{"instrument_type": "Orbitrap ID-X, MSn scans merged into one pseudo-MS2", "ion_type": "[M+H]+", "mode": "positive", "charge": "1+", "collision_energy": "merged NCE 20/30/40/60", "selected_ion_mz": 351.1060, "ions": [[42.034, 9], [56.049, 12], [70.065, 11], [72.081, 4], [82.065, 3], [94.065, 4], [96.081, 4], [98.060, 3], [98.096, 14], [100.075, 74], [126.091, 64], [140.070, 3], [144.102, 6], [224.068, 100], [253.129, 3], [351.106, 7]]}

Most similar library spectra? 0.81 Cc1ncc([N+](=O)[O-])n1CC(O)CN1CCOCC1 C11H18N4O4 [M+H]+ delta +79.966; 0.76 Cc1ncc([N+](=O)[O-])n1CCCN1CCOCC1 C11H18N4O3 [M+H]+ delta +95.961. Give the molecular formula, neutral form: C11H19N4O7P. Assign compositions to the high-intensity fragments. 224.068 C7H15NO5P+, 144.102 C7H14NO2+, 126.091 C7H12NO+, 100.075 C5H10NO+, 98.096 C6H12N+, 70.065 C4H8N+, 56.049 C3H6N+, 42.034 C2H4N+. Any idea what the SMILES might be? Cc1ncc([N+](=O)[O-])n1CC(CN1CCOCC1)OP(=O)(O)O. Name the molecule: Dextrorotation nimorazole phosphate ester.
